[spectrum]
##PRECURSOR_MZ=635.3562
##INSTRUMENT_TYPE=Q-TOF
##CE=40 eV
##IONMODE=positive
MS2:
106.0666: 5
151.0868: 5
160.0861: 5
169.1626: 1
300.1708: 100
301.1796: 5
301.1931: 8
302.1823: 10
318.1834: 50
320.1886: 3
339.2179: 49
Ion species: [2M+H]+. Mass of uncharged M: 317.1739. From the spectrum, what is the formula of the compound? C17H23N3O3. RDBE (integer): 8. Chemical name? 6-ethyl-N-[6-oxo-2-(oxolan-2-yl)piperidin-3-yl]pyridine-2-carboxamide. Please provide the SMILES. CCc1cccc(C(=O)NC2CCC(=O)NC2C2CCCO2)n1.
